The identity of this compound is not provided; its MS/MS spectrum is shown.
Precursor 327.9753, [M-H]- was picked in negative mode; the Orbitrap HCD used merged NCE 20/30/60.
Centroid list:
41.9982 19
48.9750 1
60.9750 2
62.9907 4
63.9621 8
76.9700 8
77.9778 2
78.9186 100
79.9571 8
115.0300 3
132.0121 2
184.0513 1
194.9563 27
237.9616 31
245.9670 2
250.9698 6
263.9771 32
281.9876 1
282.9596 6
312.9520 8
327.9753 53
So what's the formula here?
C11H12BrN3O2S
Give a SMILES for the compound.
C[S+]([O-])CCNC(=O)c1ccc2c(Br)cnn2c1
Compound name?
3-bromo-N-(2-methanesulfinylethyl)pyrazolo[1,5-a]pyridine-6-carboxamide
